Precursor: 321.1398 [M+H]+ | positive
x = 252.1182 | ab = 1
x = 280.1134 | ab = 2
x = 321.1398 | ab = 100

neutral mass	320.1325
formula	C20H17FN2O
rdbe	13
smiles	Cc1noc2c1N=C(c1ccc(F)cc1)CC(c1ccccc1)C2
instrument	Orbitrap ID-X
collision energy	20% (normalized)
